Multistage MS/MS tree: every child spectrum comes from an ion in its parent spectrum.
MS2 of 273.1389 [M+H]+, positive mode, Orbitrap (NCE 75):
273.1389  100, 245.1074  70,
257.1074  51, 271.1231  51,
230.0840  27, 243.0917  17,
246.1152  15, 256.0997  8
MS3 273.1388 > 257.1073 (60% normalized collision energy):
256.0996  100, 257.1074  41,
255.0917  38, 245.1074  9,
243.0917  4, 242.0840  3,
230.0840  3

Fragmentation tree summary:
C19H17N2+ -(CH4)-> C18H13N2+
Chemical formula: C19H16N2
Which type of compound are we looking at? Organoheterocyclic compounds / Indoles and derivatives
Structure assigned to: Sempervirene
SMILES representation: C1CCc2cc3c4nc5ccccc5c-4ccn3cc2C1
